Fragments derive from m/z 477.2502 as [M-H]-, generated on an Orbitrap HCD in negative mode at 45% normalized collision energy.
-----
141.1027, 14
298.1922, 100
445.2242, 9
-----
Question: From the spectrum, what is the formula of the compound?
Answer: C27H34N4O4
Question: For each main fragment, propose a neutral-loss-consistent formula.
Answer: 445.2242 C26H29N4O3-; 298.1922 C18H24N3O-; 141.1027 C7H13N2O-
Question: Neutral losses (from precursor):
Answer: CH4O (methanol) to 445.2242
Question: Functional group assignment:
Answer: ester, amide, methoxy, benzene ring, indole, piperidine
Question: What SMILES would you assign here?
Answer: COC(=O)c1c(C)[nH]c(C(=O)N2CCC(CC(=O)NCCc3c[nH]c4ccc(C)cc34)CC2)c1C
